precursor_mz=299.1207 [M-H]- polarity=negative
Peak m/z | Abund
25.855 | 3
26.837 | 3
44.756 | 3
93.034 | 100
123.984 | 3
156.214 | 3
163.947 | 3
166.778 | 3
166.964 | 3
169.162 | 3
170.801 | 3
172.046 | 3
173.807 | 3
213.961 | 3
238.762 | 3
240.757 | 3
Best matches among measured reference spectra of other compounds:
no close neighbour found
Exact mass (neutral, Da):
300.1285
Predicted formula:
C14H18F2N2O3
Which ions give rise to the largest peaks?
93.034 C6H5O-
Detected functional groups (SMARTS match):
alcohol, urea, benzene ring, pyrrolidine
Structure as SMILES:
O=C(NCCOc1ccccc1)N1CC(F)(F)CC1CO
Instrument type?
Bruker timsTOF Pro 2
CE:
40 eV
Collision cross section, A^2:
178.3
